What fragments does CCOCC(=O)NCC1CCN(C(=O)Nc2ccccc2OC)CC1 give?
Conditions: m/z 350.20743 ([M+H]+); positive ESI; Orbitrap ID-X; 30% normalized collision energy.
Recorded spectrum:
strong (>30%): 227.13914
medium (5-30%): 44.04947 98.09630 116.07051 201.15976
weak (<5%): 82.06503 153.10226 181.09730
